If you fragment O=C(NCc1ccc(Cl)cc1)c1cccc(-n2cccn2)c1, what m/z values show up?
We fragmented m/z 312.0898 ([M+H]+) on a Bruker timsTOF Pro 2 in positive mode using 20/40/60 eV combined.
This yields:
125.016[100%] "C7H6Cl+";312.090[18%] "C17H15ClN3O+";89.039[12%] "C7H5+";171.055[6%] "C10H7N2O+";99.000[5%]
